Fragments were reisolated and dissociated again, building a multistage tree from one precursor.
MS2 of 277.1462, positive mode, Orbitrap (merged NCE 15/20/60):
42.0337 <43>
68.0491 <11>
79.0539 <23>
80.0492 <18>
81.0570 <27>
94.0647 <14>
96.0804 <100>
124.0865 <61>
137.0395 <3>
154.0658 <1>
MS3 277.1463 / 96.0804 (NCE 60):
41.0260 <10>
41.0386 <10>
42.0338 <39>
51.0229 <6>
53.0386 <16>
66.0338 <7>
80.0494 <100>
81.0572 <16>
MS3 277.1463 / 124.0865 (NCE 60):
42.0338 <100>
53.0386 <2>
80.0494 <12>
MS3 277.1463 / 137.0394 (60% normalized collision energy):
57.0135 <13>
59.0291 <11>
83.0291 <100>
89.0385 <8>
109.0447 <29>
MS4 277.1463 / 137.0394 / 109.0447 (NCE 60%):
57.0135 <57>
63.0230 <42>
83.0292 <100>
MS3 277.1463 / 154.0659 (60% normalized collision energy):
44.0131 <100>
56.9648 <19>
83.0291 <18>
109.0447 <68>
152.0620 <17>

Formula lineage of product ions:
C14H18FN4O+, minus C8H8FNO gives C6H10N3+
C14H18FN4O+, minus C6H12N4 gives C8H6FO+, minus CO gives C7H6F+
C14H18FN4O+, minus C6H9N3 gives C8H9FNO+
1. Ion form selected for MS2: [M+H]+
2. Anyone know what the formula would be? C14H17FN4O
3. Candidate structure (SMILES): Cc1ccc(F)cc1C(=O)NC(C)(C)c1cn(C)nn1
